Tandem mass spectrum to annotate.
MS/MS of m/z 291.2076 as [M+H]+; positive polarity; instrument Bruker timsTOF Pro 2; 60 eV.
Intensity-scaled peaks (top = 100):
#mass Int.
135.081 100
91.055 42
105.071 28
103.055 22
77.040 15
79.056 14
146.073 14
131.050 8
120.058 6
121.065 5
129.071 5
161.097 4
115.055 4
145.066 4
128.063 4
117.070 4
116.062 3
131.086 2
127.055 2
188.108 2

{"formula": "C17H26N2O2", "smiles": "COc1ccc2c(c1)CCCN(C(C)C(=O)NC(C)C)C2", "name": "2-(7-methoxy-2,3,4,5-tetrahydro-1H-2-benzazepin-2-yl)-N-(propan-2-yl)propanamide"}
